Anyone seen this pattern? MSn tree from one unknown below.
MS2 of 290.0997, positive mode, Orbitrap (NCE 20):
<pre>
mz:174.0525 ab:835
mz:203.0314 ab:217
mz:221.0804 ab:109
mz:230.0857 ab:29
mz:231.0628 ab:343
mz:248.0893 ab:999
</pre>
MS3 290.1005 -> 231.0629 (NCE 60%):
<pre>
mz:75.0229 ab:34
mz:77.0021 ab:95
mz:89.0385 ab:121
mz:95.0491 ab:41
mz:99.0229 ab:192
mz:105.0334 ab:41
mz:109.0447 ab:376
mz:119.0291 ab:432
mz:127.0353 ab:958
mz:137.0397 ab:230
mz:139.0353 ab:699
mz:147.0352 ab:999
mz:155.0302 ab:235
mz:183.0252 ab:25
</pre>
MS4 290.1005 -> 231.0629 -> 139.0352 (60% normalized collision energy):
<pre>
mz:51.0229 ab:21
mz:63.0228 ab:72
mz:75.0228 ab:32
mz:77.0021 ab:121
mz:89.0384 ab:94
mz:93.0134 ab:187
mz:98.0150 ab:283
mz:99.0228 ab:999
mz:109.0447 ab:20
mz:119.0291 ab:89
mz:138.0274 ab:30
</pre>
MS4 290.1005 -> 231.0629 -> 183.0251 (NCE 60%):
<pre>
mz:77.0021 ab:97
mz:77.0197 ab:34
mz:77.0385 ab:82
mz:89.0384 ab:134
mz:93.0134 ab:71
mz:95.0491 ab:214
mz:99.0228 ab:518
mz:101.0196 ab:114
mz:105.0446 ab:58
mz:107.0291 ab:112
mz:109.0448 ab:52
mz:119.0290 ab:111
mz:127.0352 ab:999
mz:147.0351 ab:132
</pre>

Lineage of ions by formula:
C13H15F3NO3+ -(C2H5NO)-> C11H10F3O2+ -(C3H5FO2)-> C8H5F2+
C13H15F3NO3+ -(C2H5NO)-> C11H10F3O2+ -(C2H5F)-> C9H5F2O2+
Which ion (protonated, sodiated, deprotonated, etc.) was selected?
[M+H]+
Assigned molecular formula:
C13H14F3NO3
What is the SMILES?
CCOC(=O)C(NC(C)=O)(c1ccccc1)C(F)(F)F
